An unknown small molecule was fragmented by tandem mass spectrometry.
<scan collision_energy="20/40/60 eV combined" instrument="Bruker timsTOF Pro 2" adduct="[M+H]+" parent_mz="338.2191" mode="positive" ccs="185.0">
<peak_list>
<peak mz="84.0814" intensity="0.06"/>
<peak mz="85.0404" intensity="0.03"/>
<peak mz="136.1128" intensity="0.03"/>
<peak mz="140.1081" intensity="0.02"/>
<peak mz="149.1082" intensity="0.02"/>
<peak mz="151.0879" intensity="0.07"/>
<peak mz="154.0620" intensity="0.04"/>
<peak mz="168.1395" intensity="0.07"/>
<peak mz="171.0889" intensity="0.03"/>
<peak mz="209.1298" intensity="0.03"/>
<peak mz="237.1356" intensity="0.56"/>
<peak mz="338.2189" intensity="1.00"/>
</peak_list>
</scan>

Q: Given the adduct [M+H]+, what is the neutral mass? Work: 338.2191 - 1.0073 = 337.2118 Da.
Q: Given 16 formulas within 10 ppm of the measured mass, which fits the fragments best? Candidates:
C16H27N5O3 +1.3 ppm, 100%
C14H29F2N5S +1.9 ppm, 94%
C11H28ClN9O +3.8 ppm, 88%
C16H27N5O3 (+1.3 ppm, RDBE 6) gives the best fit to the product ions.
The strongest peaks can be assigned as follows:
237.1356 C11H17N4O2+, loss of C5H11NO
168.1395 C10H18NO+, loss of C6H10N4O2
154.0620 C6H8N3O2+, loss of C10H20N2O
151.0879 C8H11N2O+, loss of C8H17N3O2
84.0814 C5H10N+, loss of C11H18N4O3
Identified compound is 1-(2-methoxyethyl)-N-[(1R,2S)-2-(3-methoxypyrrolidin-1-yl)cyclopentyl]-1H-1,2,3-triazole-4-carboxamide; C16H27N5O3; C1(OC)CCN(C2CCCC2NC(=O)c2cn(CCOC)nn2)C1
